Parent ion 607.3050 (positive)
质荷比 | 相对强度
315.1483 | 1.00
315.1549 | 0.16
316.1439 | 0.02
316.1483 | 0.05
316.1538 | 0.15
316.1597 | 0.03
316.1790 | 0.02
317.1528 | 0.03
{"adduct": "[2M+Na]+", "neutral_mass": "292.1587", "formula": "C16H21FN2O2", "instrument": "Bruker timsTOF Pro 2", "collision_energy": "20 eV", "ccs": "236.6"}
